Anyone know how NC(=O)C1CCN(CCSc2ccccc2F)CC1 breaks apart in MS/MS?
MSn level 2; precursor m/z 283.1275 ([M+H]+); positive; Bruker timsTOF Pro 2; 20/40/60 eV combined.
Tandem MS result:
peakList = [(83.029, 30), (109.046, 6, "C7H6F+"), (122.053, 7), (127.002, 100, "C6H4FS+"), (153.017, 20, "C8H6FS+"), (155.033, 96, "C8H8FS+"), (266.102, 19, "C14H17FNOS+"), (283.128, 60, "C14H20FN2OS+")]
CCS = 161.6
